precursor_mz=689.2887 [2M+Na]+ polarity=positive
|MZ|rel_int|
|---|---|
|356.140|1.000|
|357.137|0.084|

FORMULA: C17H20FN3O3
RDBE: 9
INSTRUMENT: Bruker timsTOF Pro 2
COLLISION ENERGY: 20 eV
CCS: 245.4
